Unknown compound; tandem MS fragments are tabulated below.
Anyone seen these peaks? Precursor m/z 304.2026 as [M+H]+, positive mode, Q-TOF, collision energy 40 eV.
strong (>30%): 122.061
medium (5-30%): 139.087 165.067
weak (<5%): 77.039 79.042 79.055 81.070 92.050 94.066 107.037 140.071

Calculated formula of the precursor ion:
C17H26N3O2+
Fragment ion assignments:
165.067 C8H9N2O2+, 139.087 C7H11N2O+, 122.061 C7H8NO+, 94.066 C6H8N+, 77.039 C6H5+
Formula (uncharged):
C17H25N3O2
RDBE:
7
Which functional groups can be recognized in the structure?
methoxy; urea; pyridine
Assigned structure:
O=C(NCc1cccc(OC)n1)NC1CC1C1CCCCC1
